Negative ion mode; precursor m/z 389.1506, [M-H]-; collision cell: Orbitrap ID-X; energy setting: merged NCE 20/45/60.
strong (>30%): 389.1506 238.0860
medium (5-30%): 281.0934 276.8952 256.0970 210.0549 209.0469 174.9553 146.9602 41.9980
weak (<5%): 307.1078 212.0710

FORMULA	C23H22N2O4
FRAGMENTS	307.1078 C18H15N2O3-, 281.0934 C16H13N2O3-, 256.0970 C15H14NO3-, 238.0860 C15H12NO2-, 212.0710 C13H10NO2-, 210.0549 C13H8NO2-, 209.0469 C13H7NO2-, 41.9980 CNO-
DIAGNOSTIC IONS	41.9980 = cyanate
NAME	10-ETHYL-N-[1-(2-FURYL)-2-PROPANYL]-11-OXO-10,11-DIHYDRODIBENZO[B,F][1,4]OXAZEPINE-8-CARBOXAMIDE
SMILES	CCN1C(=O)c2ccccc2Oc2ccc(C(=O)NC(C)Cc3ccco3)cc21
